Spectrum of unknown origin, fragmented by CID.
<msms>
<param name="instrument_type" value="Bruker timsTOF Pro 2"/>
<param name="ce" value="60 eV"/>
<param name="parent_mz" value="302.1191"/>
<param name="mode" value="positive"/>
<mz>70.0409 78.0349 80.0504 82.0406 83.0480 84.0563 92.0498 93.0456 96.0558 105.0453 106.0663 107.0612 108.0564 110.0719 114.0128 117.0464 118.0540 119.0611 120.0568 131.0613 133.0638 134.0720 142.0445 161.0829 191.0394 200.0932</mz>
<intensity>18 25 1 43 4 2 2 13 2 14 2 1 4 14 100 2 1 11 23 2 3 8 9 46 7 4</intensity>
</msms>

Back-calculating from [M+H]+, 302.1191 - 1.0073 yields a neutral mass of 301.1118 Da.
10 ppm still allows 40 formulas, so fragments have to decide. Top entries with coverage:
C13H15N7S +2.9 ppm, 100%
C10H13F2N7O2 +6.5 ppm, 99%
C12H19N3O4S +7.3 ppm, 100%
Coverage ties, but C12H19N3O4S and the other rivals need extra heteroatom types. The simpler C13H15N7S is right (+2.9 ppm; RDBE 10).
Formulas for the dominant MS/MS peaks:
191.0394 C8H7N4S+, loss of C5H9N3
161.0829 C8H9N4+, loss of C5H7N3S
142.0445 C5H8N3S+, loss of C8H8N4
114.0128 C3H4N3S+, loss of C10H12N4
110.0719 C5H8N3+, loss of C8H8N4S
93.0456 C5H5N2+, loss of C8H11N5S
82.0406 C3H4N3+, loss of C10H12N4S
78.0349 C5H4N+, loss of C8H12N6S
70.0409 C2H4N3+, loss of C11H12N4S
Cleaved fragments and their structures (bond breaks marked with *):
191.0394 *Sc1nnc(-c2cccnc2)n1C
161.0829 *c1nnc(-c2cccnc2)n1C
142.0445 *SCc1ncnn1CC
110.0719 *Cc1ncnn1CC
These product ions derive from CCn1ncnc1CSc1nnc(-c2cccnc2)n1C, molecular formula C13H15N7S.
Some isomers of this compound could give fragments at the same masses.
